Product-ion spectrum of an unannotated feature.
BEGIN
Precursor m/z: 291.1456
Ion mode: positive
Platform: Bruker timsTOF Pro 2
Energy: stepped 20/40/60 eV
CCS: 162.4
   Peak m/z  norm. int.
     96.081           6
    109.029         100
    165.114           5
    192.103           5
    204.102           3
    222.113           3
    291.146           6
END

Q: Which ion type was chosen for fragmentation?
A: [M+H]+
Q: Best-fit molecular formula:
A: C14H18N4O3
Q: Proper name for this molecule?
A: 1-(2-methylfuran-3-carbonyl)-3-[(1H-1,2,3-triazol-1-yl)methyl]piperidin-3-ol
Q: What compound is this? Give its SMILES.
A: Cc1occc1C(=O)N1CCCC(O)(Cn2ccnn2)C1
